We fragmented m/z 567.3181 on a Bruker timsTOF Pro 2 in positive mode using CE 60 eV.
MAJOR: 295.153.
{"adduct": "[2M+Na]+", "formula": "C15H20N4O", "precursor_ion": "C30H40N8NaO2+", "rdbe": "8"}
